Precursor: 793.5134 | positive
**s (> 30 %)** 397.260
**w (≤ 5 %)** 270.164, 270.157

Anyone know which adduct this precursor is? [2M+H]+. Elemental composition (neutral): C23H32N4O2. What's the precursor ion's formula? C46H65N8O4+. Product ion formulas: 397.260 C23H33N4O2+. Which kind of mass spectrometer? Bruker timsTOF Pro 2. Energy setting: 40 eV. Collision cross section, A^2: 280.5.
